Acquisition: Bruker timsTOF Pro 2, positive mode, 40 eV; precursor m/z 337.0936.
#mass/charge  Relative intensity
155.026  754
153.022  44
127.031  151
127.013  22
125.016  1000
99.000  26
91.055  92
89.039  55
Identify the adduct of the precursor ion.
[M+H]+
Anyone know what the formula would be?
C14H16ClF3N2O2
Suggested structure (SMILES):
COc1ccc(Cl)cc1CN1CC(C(N)=O)C(C(F)(F)F)C1
Which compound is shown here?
(3S,4S)-1-[(5-chloro-2-methoxyphenyl)methyl]-4-(trifluoromethyl)pyrrolidine-3-carboxamide
